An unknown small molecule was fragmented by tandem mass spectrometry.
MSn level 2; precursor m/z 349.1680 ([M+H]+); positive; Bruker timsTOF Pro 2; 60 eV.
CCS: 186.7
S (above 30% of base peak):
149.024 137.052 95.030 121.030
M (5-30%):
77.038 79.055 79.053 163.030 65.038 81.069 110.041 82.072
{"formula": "C17H21FN4O3", "groups": "alcohol; urea; benzene ring; aryl fluoride", "smiles": "CC(NC(=O)NC1CC(O)C1(C)C)c1nc(-c2cccc(F)c2)no1"}
